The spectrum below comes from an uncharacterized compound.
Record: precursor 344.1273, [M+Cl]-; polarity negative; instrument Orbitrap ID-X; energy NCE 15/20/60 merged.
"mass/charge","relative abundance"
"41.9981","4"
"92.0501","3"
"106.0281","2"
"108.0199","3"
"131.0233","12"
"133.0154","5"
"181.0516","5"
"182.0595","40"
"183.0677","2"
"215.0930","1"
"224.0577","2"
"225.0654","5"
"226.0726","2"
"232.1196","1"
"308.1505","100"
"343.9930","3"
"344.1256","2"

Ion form [M+Cl]-; neutral M computed as 344.1273 - 34.9694 = 309.1579.
11 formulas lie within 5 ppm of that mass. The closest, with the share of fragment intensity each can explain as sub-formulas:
C12H19F4N5 +0.8 ppm, 94%
C9H23N7O3S -1.3 ppm, 83%
C13H24FNO6 -2.8 ppm, 86%
C9H20F5N5O -2.9 ppm, 66%
C17H19N5O -3.4 ppm, 100%
The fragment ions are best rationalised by C17H19N5O (delta -3.4 ppm, RDBE 11).
Annotated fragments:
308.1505 C17H18N5O-, loss of hydrogen chloride (ClH)
225.0654 C11H7N5O-, loss of C6H12Cl
182.0595 C10H6N4-, loss of C7H13ClNO
181.0516 C10H5N4-, loss of C7H14ClNO
133.0154 C5HN4O-, loss of C12H18ClN
131.0233 C5HN5-, loss of C12H18ClO
Q: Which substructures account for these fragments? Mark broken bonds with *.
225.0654 *Nc1nc(Oc2ccccc2)nc2nc[nH]c12
133.0154 *Oc1nc(*)c2[nH]cnc2n1
131.0233 *Nc1nc(*)nc2nc[nH]c12
The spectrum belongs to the C17H19N5O compound c1ccc(Oc2nc(NC3CCCCC3)c3[nH]cnc3n2)cc1.
